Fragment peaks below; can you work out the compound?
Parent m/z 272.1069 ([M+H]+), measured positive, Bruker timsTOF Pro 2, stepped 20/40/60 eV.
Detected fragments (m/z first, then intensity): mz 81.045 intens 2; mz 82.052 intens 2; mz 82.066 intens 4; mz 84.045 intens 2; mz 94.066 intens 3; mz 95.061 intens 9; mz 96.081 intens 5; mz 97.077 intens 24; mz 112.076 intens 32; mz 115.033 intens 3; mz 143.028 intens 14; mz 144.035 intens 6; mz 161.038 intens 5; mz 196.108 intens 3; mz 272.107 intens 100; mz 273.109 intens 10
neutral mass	271.0991
precursor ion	C11H18N3O3S+
fragments	161.038 C5H9N2O2S+, 143.028 C5H7N2OS+, 112.076 C6H10NO+, 97.077 C5H9N2+, 95.061 C5H7N2+
formula	C11H17N3O3S
smiles	Cc1cnn(C)c1S(=O)(=O)N1CCOCC12CC2
